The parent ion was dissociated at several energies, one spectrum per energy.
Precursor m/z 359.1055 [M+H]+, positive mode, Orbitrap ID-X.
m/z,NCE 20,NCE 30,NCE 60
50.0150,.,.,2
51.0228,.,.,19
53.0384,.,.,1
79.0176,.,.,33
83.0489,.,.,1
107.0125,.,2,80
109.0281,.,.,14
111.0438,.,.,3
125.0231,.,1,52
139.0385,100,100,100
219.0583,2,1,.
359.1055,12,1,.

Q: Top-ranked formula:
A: C18H18N2O4S
Q: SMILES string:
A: COC(=O)c1coc(Cn2cnc3sc4c(c3c2=O)CCC(C)C4)c1
